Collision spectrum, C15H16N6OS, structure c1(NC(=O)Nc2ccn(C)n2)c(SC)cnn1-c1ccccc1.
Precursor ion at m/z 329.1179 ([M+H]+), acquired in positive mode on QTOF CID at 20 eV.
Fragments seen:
- major, over 30%: 98.0715 [C4H8N3+] / 206.0754 [C10H12N3S+] / 232.0546 [C11H10N3OS+]
- moderate, 5 to 30%: 124.0509 [C5H6N3O+] / 159.0796 / 329.1178 [C15H17N6OS+]
- minor, up to 5%: 208.0724 / 234.0523
